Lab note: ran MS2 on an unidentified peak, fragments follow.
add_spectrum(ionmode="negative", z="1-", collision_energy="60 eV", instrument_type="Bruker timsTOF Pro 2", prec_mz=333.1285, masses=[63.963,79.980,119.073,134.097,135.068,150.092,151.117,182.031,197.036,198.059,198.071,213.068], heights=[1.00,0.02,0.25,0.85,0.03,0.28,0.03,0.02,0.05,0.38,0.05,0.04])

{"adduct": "[M-H]-", "formula": "C17H22N2O3S", "smiles": "Cc1ccc(S(=O)(=O)NC(CO)c2ccccc2)cc1N(C)C"}
